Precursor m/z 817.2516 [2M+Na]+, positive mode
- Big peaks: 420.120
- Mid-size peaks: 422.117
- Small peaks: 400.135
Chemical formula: C20H20ClN5O2. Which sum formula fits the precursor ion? C40H40Cl2N10NaO4+. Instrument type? Bruker timsTOF Pro 2. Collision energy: 20 eV. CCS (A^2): 279.2.
